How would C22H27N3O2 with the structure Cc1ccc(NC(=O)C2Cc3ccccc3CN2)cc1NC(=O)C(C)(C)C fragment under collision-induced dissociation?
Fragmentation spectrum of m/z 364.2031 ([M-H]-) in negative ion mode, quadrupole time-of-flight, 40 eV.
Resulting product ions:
x:100.077; RelativeIntensity:32 | x:104.050; RelativeIntensity:33 | x:130.067; RelativeIntensity:37 | x:186.044; RelativeIntensity:56 | x:190.111; RelativeIntensity:75 | x:204.126; RelativeIntensity:28 | x:205.135; RelativeIntensity:999 | x:231.114; RelativeIntensity:54 | x:260.140; RelativeIntensity:41 | x:321.197; RelativeIntensity:38 | x:346.193; RelativeIntensity:27 | x:364.203; RelativeIntensity:278
